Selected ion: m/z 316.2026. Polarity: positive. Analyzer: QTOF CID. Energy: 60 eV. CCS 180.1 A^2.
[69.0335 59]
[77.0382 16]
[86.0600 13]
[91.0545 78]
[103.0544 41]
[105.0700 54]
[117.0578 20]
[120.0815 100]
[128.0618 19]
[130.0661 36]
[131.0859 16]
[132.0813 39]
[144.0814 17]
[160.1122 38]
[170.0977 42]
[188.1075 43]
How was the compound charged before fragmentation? [M+H]+. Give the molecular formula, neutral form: C18H25N3O2. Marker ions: 91.0545 = benzyl/tropylium. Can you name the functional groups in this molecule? lactam; urea; benzene ring. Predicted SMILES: O=C(NCC1CCC1)NC(CN1CCCC1=O)c1ccccc1.
